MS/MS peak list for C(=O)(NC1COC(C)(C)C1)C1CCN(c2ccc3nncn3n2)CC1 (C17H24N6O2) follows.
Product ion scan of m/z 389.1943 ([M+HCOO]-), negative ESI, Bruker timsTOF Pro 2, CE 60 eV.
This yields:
above 30% of base peak: [134.0471; 119.0361]
5-30%: [107.0365]
below 5%: [147.0547]
CCS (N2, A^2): 203.1
